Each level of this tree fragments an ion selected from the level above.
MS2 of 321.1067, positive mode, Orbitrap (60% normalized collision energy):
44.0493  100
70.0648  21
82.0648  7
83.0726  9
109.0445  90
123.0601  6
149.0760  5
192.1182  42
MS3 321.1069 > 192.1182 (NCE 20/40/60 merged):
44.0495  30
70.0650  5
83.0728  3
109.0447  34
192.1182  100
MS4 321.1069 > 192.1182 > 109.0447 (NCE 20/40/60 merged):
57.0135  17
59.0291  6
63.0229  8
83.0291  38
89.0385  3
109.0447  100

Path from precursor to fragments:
C16H18FN2O2S+ -(C4H3NO2S)-> C12H15FN+ -(C5H9N)-> C7H6F+
ADDUCT: [M+H]+
FORMULA: C16H17FN2O2S
SMILES: O=C(O)c1csc(CN2CCCC2Cc2ccc(F)cc2)n1
